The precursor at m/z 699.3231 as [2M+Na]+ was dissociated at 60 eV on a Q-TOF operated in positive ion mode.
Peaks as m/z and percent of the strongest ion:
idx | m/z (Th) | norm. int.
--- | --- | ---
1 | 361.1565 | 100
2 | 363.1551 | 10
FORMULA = C17H26N2O3S
